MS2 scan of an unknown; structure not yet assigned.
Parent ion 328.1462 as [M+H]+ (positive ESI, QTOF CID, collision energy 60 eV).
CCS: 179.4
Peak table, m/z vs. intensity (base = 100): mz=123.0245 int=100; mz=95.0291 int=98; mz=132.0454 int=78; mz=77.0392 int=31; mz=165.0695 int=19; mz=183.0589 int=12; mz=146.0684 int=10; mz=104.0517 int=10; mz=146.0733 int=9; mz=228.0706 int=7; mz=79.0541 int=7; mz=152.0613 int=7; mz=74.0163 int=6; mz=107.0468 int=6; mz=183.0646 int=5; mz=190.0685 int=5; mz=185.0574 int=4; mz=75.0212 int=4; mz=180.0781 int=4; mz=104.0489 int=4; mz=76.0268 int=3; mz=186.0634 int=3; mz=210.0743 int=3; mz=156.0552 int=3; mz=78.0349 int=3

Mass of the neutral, [M+H]+ basis: 328.1462 - 1.0073 = 327.1389 Da
Elemental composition C18H18FN3O2 (+1.9 ppm, RDBE 11), picked from 42 formulas within 10 ppm.
Fragment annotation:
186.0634 C10H8N3O+, loss of C8H11FO
123.0245 C7H4FO+, loss of C11H15N3O
107.0468 C7H7O+, loss of C11H12FN3O
104.0489 C7H6N+, loss of C11H13FN2O2
95.0291 C6H4F+, loss of C12H15N3O2
79.0541 C6H7+, loss of C12H12FN3O2
75.0212 C6H3+, loss of C12H16FN3O2
Likely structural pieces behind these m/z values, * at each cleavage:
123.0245 *C(=O)c1cccc(F)c1
107.0468 *C(=O)c1cccc(*)c1
95.0291 *c1cccc(F)c1
Result: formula C18H18FN3O2, SMILES O=C(NCc1cccc(NC(=O)c2cccc(F)c2)c1)NC1CC1
